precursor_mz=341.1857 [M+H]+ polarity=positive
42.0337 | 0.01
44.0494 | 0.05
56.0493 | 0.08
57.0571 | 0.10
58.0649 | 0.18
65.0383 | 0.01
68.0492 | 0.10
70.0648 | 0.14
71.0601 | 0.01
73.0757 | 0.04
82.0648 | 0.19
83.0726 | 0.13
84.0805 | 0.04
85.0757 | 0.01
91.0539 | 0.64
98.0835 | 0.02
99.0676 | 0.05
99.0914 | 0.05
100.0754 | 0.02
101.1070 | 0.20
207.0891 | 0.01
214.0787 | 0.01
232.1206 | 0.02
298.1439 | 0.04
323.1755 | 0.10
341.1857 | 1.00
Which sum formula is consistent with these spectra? C20H24N2O3. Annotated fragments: 101.1070 C5H13N2+; 91.0539 C7H7+; 82.0648 C5H8N+. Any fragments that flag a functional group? 91.0539 = benzyl/tropylium. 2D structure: N1(C(=O)COc2ccc(OCc3ccccc3)cc2)CCCNCC1. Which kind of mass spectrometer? Orbitrap ID-X, MSn scans merged into one pseudo-MS2. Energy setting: NCE 15/20/40/60 merged.
